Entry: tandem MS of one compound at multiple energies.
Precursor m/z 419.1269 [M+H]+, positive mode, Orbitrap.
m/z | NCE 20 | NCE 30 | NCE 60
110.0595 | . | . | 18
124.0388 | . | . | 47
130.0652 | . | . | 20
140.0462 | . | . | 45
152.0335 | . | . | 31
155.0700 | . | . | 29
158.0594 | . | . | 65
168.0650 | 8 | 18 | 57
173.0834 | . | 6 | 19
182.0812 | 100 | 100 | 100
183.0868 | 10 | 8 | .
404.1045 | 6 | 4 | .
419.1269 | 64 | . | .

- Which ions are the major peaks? 182.0812 C9H12NO3+, 173.0834 C11H11NO+, 168.0650 C8H10NO3+, 158.0594 C10H8NO+, 155.0700 C8H11O3+, 130.0652 C9H8N+
- Neutral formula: C20H22N2O6S
- What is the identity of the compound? 4-(3,5-DIMETHYL-1,2-OXAZOL-4-YL)-N-(3,4,5-TRIMETHOXYPHENYL)BENZENE-1-SULFONAMIDE
- Please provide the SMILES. COc1cc(NS(=O)(=O)c2ccc(-c3c(C)noc3C)cc2)cc(OC)c1OC
